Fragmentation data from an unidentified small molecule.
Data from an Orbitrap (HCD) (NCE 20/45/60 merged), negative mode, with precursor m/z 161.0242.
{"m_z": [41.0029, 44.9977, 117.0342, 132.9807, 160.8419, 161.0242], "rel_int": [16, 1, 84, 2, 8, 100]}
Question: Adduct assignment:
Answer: [M-H]-
Question: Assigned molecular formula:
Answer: C9H6O3
Question: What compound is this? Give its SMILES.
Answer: O=c1cc(O)c2ccccc2o1
Question: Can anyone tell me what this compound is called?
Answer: 4-Hydroxycoumarin
